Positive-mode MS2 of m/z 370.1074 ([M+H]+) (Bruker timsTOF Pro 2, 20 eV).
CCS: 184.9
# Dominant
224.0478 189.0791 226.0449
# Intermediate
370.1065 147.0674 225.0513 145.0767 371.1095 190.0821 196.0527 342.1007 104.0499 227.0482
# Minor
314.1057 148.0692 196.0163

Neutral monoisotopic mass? 369.0993
Molecular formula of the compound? C18H16ClN5O2
Double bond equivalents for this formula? 13
Tentative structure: c12cccc(Cl)c1OCCN2C(=O)C(C)n1nnc(-c2ccccc2)n1
